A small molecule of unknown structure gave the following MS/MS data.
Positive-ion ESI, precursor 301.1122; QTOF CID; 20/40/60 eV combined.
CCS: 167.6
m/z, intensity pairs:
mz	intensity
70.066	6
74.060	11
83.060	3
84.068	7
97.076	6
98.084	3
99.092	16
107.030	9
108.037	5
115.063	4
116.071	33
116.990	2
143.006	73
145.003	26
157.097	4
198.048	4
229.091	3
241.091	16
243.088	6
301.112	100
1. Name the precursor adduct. [M+H]+
2. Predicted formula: C14H18ClFN2O2
3. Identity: 3-{4-[(2-chloro-6-fluorophenyl)methyl]piperazin-1-yl}propanoic acid
4. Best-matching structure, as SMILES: O=C(O)CCN1CCN(Cc2c(F)cccc2Cl)CC1
